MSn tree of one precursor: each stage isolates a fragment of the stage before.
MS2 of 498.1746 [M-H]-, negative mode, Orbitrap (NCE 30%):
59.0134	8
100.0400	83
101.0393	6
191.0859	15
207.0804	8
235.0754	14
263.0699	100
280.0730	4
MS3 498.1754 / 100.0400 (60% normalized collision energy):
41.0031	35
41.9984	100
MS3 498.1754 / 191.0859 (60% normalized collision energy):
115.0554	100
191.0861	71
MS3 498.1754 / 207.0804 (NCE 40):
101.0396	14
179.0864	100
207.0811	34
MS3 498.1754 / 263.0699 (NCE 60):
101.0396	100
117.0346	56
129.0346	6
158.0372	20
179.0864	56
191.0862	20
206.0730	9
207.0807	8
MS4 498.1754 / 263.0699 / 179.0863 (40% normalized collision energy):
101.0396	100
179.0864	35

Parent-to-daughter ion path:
C26H28NO9-, minus C22H22O7 gives C4H6NO2-
C26H28NO9-, minus C11H17NO9 gives C15H11-
C26H28NO9-, minus C11H17NO8 gives C15H11O-
C26H28NO9-, minus C9H17NO6 gives C17H11O3-, minus C3O3 gives C14H11-
{"formula": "C26H29NO9", "class": "Organic oxygen compounds > Organooxygen compounds > Carbohydrates and carbohydrate conjugates", "smiles": "COCC1OC(OC2OC(=O)C(C(O)c3ccccc3)=C2c2ccccc2)C(NC(C)=O)C(O)C1O"}
